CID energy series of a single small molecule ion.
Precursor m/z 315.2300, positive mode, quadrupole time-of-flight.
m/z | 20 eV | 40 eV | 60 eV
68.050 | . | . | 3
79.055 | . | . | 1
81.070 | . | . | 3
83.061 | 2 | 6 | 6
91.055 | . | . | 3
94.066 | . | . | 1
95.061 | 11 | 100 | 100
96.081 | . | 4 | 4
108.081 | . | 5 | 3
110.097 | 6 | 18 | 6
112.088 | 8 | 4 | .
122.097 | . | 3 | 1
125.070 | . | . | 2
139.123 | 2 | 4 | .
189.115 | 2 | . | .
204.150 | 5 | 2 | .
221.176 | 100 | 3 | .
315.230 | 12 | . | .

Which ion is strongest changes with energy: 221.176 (C12H21N4+) at the low end, 95.061 (C5H7N2+) at the high end.
Which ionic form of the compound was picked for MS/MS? [M+H]+. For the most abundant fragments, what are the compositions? 221.176 C12H21N4+; 110.097 C7H12N+; 95.061 C5H7N2+. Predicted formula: C17H26N6. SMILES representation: Cc1n[nH]cc1CN(Cc1nccn1C)C1CC12CCNCC2.
